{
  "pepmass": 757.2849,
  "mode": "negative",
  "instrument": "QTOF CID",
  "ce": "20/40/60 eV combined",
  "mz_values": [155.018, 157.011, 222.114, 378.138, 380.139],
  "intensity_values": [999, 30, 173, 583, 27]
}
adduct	[2M-H]-
formula	C19H25NO5S
precursor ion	C38H49N2O10S2-
smiles	Cc1ccc(S(=O)(=O)CCC(=O)N2C(C(=O)O)CC3CCCCC32)cc1
